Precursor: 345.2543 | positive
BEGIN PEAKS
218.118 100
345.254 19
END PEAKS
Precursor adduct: [M+H]+. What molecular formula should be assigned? C21H32N2O2. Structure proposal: C1CN(c2ccc(C(=O)N(CCC(C)C)C3CC3)cc2)CC1C(C)O. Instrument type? Bruker timsTOF Pro 2. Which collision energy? 20 eV. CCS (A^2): 194.8.
